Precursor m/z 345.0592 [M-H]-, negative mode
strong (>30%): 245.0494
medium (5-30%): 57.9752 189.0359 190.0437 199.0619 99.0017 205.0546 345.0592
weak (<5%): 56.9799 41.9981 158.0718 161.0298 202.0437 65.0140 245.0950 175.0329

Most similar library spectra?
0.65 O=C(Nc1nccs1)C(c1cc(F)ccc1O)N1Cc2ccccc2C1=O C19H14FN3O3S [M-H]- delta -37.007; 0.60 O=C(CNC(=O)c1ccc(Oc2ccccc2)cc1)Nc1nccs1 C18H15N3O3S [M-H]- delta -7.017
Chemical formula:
C14H14N6OS2
Which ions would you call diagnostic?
41.9981 = cyanate
Inferred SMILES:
Cc1ccc(-c2nnc(SCC(=O)Nc3nccs3)n2N)cc1
Instrument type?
Orbitrap ID-X
CE:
stepped or merged NCE 20/30/60
